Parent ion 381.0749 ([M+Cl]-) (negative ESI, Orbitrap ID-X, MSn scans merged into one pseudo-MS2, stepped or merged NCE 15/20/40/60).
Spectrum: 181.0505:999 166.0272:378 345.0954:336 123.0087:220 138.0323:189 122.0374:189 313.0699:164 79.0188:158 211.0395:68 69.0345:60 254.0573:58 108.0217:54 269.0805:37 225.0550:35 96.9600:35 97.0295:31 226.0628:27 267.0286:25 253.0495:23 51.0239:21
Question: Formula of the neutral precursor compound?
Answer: C18H18O7
Question: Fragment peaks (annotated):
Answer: 225.0550 C14H9O3-; 181.0505 C9H9O4-; 166.0272 C8H6O4-; 138.0323 C7H6O3-; 122.0374 C7H6O2-
Question: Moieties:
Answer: ester; ketone; phenol; methoxy; benzene ring
Question: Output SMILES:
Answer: COC(=O)c1cc(O)cc(OC)c1C(=O)c1c(O)cc(C)cc1OC
Question: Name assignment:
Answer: Monomethylsulochrin
